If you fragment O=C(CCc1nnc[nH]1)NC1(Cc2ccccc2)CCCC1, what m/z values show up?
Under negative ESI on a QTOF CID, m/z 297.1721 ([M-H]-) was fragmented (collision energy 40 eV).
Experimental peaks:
**High (over 30%)** 122.0364	94.0413
**Mid (5 to 30%)** 121.0518	205.1095	91.0555	139.0629
**Low (up to 5%)** 95.0248
